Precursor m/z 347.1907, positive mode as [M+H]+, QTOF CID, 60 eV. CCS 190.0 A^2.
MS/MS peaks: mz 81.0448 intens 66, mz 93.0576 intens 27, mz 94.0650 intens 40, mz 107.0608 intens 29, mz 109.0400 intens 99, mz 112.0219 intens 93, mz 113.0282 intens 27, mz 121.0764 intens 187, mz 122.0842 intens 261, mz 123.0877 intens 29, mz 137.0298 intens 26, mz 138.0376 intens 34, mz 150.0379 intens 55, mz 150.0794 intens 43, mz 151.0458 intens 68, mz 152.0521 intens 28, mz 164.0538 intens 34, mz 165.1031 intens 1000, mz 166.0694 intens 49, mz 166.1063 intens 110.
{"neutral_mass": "346.1827", "precursor_ion": "C18H27N4OS+", "formula": "C18H26N4OS", "rdbe": "8", "groups": "amide, piperidine, pyrazole, thiazole", "smiles": "C1CCN(C(=O)c2cc(C(C)(C)C)nn2C)CC1c1ncc(C)s1"}
